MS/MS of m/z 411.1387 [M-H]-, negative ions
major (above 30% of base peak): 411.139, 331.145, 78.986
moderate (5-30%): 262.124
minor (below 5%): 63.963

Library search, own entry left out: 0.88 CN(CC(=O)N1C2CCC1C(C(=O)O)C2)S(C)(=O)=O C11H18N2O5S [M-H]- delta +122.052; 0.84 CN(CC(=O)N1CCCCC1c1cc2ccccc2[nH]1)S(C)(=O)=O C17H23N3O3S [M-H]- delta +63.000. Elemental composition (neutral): C14H28N4O6S2. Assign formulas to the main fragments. 331.145 C13H23N4O4S-; 262.124 C10H20N3O3S-; 78.986 CH3O2S-. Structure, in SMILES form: CCS(=O)(=O)NCC(=O)N1CCCC1CN(C)C(=O)CN(C)S(C)(=O)=O. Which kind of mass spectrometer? Bruker timsTOF Pro 2. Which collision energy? 20 eV. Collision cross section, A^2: 190.5.
